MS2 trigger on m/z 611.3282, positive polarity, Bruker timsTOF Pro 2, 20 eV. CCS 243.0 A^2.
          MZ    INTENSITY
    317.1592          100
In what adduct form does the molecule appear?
[2M+Na]+
Proposed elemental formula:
C14H22N4O3
Which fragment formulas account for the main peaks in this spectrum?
317.1592 C14H22N4NaO3+
